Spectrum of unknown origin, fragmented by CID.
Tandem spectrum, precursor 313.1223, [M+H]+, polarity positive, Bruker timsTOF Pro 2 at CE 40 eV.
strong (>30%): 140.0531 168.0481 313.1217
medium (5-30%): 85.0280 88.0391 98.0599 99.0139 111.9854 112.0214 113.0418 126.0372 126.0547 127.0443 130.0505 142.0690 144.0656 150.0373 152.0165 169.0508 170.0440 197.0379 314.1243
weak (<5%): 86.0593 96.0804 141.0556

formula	C14H20N2O4S
smiles	CC(C)(C)c1ncsc1C(=O)N1CCOC(CC(=O)O)C1
name	2-[4-(4-tert-butyl-1,3-thiazole-5-carbonyl)morpholin-2-yl]acetic acid
